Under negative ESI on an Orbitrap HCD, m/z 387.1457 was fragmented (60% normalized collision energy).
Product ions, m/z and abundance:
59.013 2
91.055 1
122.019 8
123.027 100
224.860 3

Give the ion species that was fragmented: [M-H]-
Molecular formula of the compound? C22H28O2S2
Top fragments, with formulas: 123.027 C7H7S-; 122.019 C7H6S-
Based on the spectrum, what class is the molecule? Fatty acids and conjugates
Connectivity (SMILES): O=C(O)CCCCC(CCSCc1ccccc1)SCc1ccccc1
